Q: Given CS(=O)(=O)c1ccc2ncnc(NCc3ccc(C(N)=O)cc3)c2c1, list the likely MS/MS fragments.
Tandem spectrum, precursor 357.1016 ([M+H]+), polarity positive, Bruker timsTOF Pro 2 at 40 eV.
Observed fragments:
+++ > 30 %:
106.066 [C7H8N+], 134.061 [C8H8NO+]
++ 5–30 %:
312.081 [C16H14N3O2S+], 340.076 [C17H14N3O3S+]
+ ≤ 5 %:
77.039 [C6H5+]
CCS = 193.3
